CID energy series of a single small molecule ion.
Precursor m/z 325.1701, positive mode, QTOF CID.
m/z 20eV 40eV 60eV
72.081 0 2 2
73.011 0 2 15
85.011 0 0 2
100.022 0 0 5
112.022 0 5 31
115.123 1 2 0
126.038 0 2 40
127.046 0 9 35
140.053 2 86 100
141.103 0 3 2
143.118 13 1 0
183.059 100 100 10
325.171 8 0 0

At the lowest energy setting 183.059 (C8H11N2OS+) is the base peak; at the highest, 140.053 (C7H10NS+) is.
adduct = [M+H]+
fragments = 183.059 C8H11N2OS+; 143.118 C7H15N2O+; 140.053 C7H10NS+; 127.046 C6H9NS+; 126.038 C6H8NS+; 112.022 C5H6NS+
formula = C15H24N4O2S
smiles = CCN1CCCN(C(=O)NCC(C)c2ncc(C)s2)CC1=O
